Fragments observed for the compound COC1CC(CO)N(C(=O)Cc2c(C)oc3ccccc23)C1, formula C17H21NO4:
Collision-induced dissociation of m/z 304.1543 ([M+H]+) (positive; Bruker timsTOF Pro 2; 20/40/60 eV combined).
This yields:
+++ [over 30%]: 132.103, 145.066, 304.155
++ [5 to 30%]: 82.066, 100.076, 114.092, 115.055, 286.144
Collision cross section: 168.4
